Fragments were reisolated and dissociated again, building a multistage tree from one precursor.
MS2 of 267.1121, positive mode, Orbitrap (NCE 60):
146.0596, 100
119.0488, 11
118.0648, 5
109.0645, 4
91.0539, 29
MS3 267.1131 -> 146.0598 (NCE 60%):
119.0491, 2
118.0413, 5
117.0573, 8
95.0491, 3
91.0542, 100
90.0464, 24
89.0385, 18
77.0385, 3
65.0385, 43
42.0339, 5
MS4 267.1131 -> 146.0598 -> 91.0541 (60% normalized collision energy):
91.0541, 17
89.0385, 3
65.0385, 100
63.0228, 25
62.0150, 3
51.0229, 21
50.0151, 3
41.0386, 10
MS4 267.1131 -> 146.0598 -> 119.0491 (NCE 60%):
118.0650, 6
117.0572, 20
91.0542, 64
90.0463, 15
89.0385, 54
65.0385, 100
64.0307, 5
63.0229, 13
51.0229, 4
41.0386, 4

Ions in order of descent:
C16H15N2O2+ -(C7H7NO)-> C9H8NO+ -(C2HNO)-> C7H7+
C16H15N2O2+ -(C7H7NO)-> C9H8NO+ -(CHN)-> C8H7O+
Question: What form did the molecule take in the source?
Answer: [M+H]+
Question: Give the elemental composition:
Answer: C16H14N2O2
Question: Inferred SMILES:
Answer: O=C(CN1Cc2ccccc2C1=O)Nc1ccccc1
